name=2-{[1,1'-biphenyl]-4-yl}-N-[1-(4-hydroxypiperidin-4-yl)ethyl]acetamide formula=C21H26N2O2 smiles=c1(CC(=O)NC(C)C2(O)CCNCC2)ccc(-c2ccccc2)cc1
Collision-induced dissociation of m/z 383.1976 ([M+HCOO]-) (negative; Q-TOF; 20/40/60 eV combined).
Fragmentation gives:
167.0871 76
169.0978 14
337.1924 100
Ion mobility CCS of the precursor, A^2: 200.7
